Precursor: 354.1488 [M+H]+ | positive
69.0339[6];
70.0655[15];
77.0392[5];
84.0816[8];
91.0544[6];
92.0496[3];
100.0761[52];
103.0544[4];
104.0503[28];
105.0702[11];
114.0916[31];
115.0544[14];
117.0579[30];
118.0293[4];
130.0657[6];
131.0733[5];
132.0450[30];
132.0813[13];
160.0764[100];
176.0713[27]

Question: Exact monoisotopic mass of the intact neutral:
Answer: 353.1409
Question: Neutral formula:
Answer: C16H23N3O4S
Question: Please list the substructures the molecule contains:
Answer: lactam, tertiary amine, sulfonamide, benzene ring, morpholine
Question: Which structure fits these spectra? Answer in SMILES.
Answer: c1(N2CCCC2=O)ccc(S(=O)(=O)NCCN2CCOCC2)cc1
Question: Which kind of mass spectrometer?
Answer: Bruker timsTOF Pro 2
Question: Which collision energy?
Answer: 60 eV
Question: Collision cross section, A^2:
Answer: 186.6
